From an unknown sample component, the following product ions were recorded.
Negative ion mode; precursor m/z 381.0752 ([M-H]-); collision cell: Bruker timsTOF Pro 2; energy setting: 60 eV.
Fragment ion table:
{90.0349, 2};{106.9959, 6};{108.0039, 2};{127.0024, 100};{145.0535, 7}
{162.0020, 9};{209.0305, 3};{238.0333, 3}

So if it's [M-H]-, the molecule itself is 381.0752 + 1.0073 = 382.0825 Da.
formula_candidates=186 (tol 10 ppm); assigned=C17H19FN2O3S2; error=+1.0 ppm; rdbe=9
Identify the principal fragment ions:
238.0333 C14H8NOS-, loss of C3H10FNO2S
162.0020 C8H4NOS-, loss of C9H14FNO2S
145.0535 C9H7NO-, loss of C8H11FNO2S2
127.0024 C6H4FS-, loss of C11H14N2O3S
106.9959 C6H3S-, loss of C11H15FN2O3S
These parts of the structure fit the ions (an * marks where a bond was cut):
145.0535 *c1cccc(NC(=O)C(*)C)c1
127.0024 *Sc1ccccc1F
106.9959 *Sc1ccccc1*
The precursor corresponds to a C17H19FN2O3S2 species with structure CC(Sc1ccccc1F)C(=O)Nc1cccc(S(=O)(=O)N(C)C)c1.
